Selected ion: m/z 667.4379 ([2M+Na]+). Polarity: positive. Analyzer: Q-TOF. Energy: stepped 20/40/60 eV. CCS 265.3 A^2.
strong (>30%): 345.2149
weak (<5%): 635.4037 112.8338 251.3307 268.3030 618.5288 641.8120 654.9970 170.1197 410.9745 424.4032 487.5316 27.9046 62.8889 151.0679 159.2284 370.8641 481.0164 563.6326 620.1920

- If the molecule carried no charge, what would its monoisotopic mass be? 322.2256
- Elemental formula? C18H30N2O3
- Key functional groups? carboxylic acid, amide, tertiary amine, pyrrolidine
- Structural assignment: O=C(CN1C(C(=O)O)CC2CCCCC21)NC1CCCCCC1
